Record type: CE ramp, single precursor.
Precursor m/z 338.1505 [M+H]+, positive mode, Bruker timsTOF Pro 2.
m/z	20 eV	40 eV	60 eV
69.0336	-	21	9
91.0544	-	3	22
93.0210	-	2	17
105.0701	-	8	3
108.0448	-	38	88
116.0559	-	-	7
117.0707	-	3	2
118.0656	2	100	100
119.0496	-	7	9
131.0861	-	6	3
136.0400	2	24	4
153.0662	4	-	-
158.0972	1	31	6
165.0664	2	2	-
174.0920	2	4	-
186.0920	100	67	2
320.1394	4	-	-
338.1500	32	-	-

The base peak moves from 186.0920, C12H12NO+, at the lowest energy to 118.0656, C8H8N+, at the highest.
FORMULA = C19H19N3O3
SMILES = COc1ccc(C(=O)NCCc2coc(-c3ccc(C)cc3)n2)nc1
